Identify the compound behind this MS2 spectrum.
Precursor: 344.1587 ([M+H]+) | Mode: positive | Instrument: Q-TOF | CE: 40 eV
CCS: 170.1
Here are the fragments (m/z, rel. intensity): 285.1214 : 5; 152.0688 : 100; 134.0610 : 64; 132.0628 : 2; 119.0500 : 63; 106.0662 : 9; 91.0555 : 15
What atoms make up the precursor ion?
C16H21F3N3O2+
Major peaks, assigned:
285.1214 C14H16F3N2O+, 152.0688 C6H9F3N+
Q: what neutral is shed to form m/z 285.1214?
C2H5NO
What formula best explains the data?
C16H20F3N3O2
Groups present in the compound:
amide, secondary amine, benzene ring, piperidine, trifluoromethyl
Deduced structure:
CC(=O)N1CC(NCc2cccc(C(N)=O)c2)CCC1C(F)(F)F
Common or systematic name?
3-({[1-acetyl-6-(trifluoromethyl)piperidin-3-yl]amino}methyl)benzamide
